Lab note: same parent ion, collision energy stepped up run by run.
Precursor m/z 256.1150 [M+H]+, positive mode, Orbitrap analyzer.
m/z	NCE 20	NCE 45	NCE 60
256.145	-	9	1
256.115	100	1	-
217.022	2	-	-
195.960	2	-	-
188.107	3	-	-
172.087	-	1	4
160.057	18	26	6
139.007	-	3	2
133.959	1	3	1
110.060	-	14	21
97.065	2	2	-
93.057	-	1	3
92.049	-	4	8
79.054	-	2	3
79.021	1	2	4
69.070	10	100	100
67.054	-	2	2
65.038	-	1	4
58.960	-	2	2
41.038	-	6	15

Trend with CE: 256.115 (C13H16F2NO2+) dominant early, 69.070 (C5H9+) dominant late.
Q: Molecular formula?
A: C13H15F2NO2
Q: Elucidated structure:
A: O=C(Nc1ccc(OC(F)F)cc1)C1CCCC1
